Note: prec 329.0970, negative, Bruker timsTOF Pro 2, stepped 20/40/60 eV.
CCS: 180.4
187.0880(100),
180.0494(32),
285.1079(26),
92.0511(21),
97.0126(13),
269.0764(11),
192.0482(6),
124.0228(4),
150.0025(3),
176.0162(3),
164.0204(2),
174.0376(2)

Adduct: [M-H]-
Candidate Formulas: C17H18N2O3S (+1.4 ppm), C9H23ClN6OS2 (-6.2 ppm), C12H22ClF2N2O2P (-9.9 ppm); 72 CHNOPSFCl formulas within 10 ppm
Formula: C17H18N2O3S
Precursor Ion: C17H17N2O3S-
Smiles: CN(Cc1ccsc1C(=O)O)C1CCN(c2ccccc2)C1=O
